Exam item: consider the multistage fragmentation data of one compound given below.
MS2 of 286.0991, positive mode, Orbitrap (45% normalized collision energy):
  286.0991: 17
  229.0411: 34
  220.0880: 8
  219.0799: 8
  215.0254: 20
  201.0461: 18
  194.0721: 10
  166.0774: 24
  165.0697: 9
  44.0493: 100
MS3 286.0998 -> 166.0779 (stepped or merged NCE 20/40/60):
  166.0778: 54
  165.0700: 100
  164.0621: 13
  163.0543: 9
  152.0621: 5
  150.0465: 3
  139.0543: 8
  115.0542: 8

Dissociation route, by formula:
C17H17ClNO+ -(C4H7ClNO)-> C13H10+
1. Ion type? [M+H]+
2. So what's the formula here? C17H16ClNO
3. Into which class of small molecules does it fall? Benzoxepines / Dibenzoxepines
4. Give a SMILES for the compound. CN1CC2c3ccccc3Oc3ccc(Cl)cc3C2C1
5. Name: Asenapine
